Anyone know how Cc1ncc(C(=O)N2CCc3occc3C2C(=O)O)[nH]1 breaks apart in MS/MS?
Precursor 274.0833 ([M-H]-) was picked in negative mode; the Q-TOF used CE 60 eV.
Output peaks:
mz: [80.038,81.045,92.051,106.040,108.032,120.044,124.052,136.051]
intensity: [320,999,69,224,97,86,103,79]
Ion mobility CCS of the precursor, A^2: 161.0
